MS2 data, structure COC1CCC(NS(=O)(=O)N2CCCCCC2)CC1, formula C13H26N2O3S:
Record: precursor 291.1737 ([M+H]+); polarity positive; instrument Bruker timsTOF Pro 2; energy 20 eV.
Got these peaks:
m/z 179.0851, intensità 1.000 [C6H15N2O2S+]
m/z 81.0704, intensità 0.696 [C6H9+]
m/z 291.1738, intensità 0.316 [C13H27N2O3S+]
m/z 162.0589, intensità 0.302 [C6H12NO2S+]
m/z 113.0963, intensità 0.229 [C7H13O+]
m/z 79.0551, intensità 0.053 [C6H7+]
m/z 109.0069, intensità 0.048 [CH5N2O2S+]
m/z 83.0868, intensità 0.028 [C6H11+]
m/z 259.1490, intensità 0.021 [C12H23N2O2S+]
Ion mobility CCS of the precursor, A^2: 168.9
